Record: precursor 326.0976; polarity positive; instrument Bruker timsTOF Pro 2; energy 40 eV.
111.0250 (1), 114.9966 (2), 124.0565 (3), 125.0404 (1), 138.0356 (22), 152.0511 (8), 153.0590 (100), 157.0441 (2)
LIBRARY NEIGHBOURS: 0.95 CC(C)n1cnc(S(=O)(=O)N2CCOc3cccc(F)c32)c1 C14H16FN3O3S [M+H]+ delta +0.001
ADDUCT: [M+H]+
FORMULA: C14H16FN3O3S
PRECURSOR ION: C14H17FN3O3S+
FRAGMENTS: 152.0511 C8H7FNO+, 138.0356 C7H5FNO+, 124.0565 C7H7FN+
SMILES: O=S(=O)(c1cn(C(C)C)cn1)N1CCOc2cc(F)ccc21
NAME: 7-fluoro-4-{[1-(propan-2-yl)-1H-imidazol-4-yl]sulfonyl}-3,4-dihydro-2H-1,4-benzoxazine
